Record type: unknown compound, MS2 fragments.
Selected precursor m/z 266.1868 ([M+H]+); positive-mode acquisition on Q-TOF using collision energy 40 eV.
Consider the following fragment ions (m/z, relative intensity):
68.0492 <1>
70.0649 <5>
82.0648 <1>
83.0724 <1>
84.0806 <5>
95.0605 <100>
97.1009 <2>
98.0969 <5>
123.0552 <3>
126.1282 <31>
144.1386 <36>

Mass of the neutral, [M+H]+ basis: 266.1868 - 1.0073 = 265.1795 Da
The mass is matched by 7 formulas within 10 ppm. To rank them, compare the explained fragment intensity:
C14H23N3O2 +1.9 ppm, 100%
C12H28NO3P -4.4 ppm, 99%
C9H24ClN7 +5.1 ppm, 46%
Fragment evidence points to C14H23N3O2; deviation +1.9 ppm, 5 rings plus double bonds.
Going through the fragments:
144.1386 C8H18NO+, loss of C6H6N2O
126.1282 C8H16N+, loss of C6H8N2O2
98.0969 C6H12N+, loss of C8H12N2O2
95.0605 C5H7N2+, loss of C9H17NO2
84.0806 C5H10N+, loss of C9H14N2O2
70.0649 C4H8N+, loss of C10H16N2O2; pyrrolinium (proline/pyrrolidine immonium)
Rough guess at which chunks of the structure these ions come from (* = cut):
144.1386 *N1CCC(CO)(CCC)C1
126.1282 *CC1(CCC)CCN(*)C1
95.0605 *Cc1cc(C)[nH]n1
Best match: CCCC1(CO)CCN(C(=O)Cc2cc(C)[nH]n2)C1 [C14H23N3O2]
